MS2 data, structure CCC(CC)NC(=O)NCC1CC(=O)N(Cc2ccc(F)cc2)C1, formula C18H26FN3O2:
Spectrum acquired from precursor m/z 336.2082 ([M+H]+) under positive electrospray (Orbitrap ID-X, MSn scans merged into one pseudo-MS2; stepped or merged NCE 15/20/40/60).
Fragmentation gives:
**over 30%** 83.0290 109.0446
**5 to 30%** 57.0134 59.0291 63.0228 223.1242
**up to 5%** 89.0384 336.2062
